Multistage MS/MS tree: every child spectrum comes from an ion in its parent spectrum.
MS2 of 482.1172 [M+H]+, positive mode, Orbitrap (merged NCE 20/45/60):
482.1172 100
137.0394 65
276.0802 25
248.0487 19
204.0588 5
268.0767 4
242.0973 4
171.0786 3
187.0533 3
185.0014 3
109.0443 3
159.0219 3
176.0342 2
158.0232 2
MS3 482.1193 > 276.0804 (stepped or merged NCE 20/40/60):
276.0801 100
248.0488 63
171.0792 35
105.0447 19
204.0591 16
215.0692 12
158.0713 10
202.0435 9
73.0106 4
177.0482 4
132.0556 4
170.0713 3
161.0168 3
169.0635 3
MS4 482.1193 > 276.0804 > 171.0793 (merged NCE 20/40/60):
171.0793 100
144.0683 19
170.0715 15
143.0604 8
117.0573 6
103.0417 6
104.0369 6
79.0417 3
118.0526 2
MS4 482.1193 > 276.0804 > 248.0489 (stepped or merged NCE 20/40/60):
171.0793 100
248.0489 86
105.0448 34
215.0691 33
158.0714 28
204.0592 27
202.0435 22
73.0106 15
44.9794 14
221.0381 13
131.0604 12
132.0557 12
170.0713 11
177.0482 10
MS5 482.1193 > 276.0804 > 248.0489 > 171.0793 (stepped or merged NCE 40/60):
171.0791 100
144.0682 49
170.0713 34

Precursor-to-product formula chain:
C24H21FN3O5S+ -(C11H7FO3)-> C13H14N3O2S+ -(C2H4)-> C11H10N3O2S+
1. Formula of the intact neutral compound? C24H20FN3O5S
2. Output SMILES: CCOC(=O)c1sc(N2C(=O)C(=O)C(=C(O)c3ccc(C)c(F)c3)C2c2cccnc2)nc1C
